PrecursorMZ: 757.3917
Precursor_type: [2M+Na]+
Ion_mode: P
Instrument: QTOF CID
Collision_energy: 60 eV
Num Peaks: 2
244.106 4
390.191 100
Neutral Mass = 367.2008
Formula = C20H25N5O2
Smiles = CC1Cc2c(C(=O)NCCc3nc4ccccc4n3C)nn(C)c2C(C)O1
